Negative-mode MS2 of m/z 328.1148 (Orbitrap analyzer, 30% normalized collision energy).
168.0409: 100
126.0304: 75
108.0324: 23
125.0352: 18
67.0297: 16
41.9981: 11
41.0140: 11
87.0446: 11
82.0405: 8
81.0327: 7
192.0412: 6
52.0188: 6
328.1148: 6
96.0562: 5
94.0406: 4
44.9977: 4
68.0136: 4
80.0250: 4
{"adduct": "[M-H]-", "neutral_mass": "329.1223", "formula": "C13H19N3O7", "class": "Nucleosides, nucleotides, and analogues > Pyrimidine nucleosides", "smiles": "CC(C)C(=O)OCC1OC(n2ccc(NO)nc2=O)C(O)C1O"}
